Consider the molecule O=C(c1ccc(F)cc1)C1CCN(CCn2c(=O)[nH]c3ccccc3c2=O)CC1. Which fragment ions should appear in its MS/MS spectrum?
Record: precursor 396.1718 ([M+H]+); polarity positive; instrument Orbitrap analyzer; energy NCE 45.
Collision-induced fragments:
146.024 (352), 189.066 (999), 208.113 (27)
